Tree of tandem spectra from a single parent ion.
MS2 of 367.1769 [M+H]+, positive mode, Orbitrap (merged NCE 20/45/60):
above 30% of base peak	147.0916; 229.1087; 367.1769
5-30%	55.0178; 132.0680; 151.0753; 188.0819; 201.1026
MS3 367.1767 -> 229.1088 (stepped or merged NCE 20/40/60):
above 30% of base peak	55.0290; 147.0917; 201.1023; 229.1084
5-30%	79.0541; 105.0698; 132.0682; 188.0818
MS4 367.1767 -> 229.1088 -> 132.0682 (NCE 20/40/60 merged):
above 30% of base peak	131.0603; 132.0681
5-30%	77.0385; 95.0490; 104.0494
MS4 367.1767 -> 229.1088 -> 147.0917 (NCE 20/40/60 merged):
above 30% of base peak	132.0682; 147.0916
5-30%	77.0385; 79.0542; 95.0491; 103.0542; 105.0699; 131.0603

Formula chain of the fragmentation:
C20H23N4O3+ -(C8H10O2)-> C12H13N4O+
{"formula": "C20H22N4O3", "smiles": "COc1ccc(Cc2n[nH]c(Nc3cc(C)cc(C)c3)nc2=O)cc1OC"}
